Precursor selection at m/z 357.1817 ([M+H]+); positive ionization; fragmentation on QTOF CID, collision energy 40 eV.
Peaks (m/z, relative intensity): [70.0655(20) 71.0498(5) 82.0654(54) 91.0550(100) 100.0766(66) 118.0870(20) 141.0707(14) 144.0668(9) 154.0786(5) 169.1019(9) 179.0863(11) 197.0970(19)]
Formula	C20H24N2O4
Smiles	O=C(NCc1cccc(OCc2ccccc2)c1)N1CCC(O)(CO)C1
